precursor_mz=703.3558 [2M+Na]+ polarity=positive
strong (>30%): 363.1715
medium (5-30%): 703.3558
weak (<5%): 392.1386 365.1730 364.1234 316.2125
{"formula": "C17H28N2O3S", "precursor_ion": "C34H56N4NaO6S2+", "instrument": "Bruker timsTOF Pro 2", "collision_energy": "20 eV", "ccs": "256.7"}
